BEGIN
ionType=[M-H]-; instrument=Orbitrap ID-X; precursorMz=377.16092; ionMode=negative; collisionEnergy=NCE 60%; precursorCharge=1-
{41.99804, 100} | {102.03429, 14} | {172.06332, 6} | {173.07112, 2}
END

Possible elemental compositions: C16H31ClN4S2 (+0.9 ppm), C18H26ClF3N2O (-1.0 ppm), C18H28F2O4S (+1.5 ppm), C21H22N4O3 (-2.6 ppm); 46 CHNOPSFCl formulas within 5 ppm. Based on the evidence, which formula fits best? C21H22N4O3. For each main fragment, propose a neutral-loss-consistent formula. 172.06332 C10H8N2O-, 102.03429 C7H4N-, 41.99804 CNO-. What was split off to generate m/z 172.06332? C11H13N2O2. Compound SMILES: CCOc1ncc(C)c2c1C(c1ccc(C#N)cc1OC)C(C(N)=O)=C(C)N2. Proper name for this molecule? Finerenone.
